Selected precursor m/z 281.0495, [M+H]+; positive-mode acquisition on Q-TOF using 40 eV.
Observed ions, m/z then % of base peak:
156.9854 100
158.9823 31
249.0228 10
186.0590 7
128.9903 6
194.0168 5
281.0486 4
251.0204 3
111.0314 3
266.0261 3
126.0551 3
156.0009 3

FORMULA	C13H10ClFN2O2
SMILES	COc1ccc(NC(=O)c2cc(Cl)ccc2F)cn1
